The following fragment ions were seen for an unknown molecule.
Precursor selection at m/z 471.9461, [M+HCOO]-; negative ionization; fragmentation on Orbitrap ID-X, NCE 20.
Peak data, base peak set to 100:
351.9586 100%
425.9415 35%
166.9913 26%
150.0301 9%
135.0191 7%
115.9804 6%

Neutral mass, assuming [M+HCOO]-: 471.9461 - 44.9982 = 426.9479 Da.
Elemental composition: C14H10IN3O3S, -2.0 ppm, RDBE 11.
Formulas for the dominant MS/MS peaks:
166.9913 C6H3N2O2S-, loss of C9H8INO3
135.0191 C6H3N2O2-, loss of C9H8INO3S
Fragment-to-structure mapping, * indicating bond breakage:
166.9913 *Sc1nnc(-c2ccco2)o1
135.0191 *c1nnc(-c2ccco2)o1
Here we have 2-{[5-(2-furyl)-1,3,4-oxadiazol-2-yl]sulfanyl}-N-(4-iodophenyl)acetamide, C14H10IN3O3S, whose SMILES is O=C(CSc1nnc(-c2ccco2)o1)Nc1ccc(I)cc1.
